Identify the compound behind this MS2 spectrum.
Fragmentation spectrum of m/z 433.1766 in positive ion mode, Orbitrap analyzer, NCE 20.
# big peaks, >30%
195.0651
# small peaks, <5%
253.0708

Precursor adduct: [M+H]+. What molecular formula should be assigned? C22H25FN2O6. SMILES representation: COc1cc(C(=O)OCC(=O)N2CCN(c3ccccc3F)CC2)cc(OC)c1OC. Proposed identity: 2-[4-(2-FLUOROPHENYL)PIPERAZIN-1-YL]-2-OXOETHYL 3,4,5-TRIMETHOXYBENZOATE.
